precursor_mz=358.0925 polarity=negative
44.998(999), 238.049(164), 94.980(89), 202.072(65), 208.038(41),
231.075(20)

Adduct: [M+HCOO]-
Formula: C12H16ClN5O3
Groups: alcohol; morpholine; imidazole; pyrimidine; aryl chloride
Smiles: c1(Cl)ncn(CC(O)CO)c2nc(N3CCOCC3)nc1-2
Instrument: Orbitrap ID-X
Collision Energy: 60% (normalized)
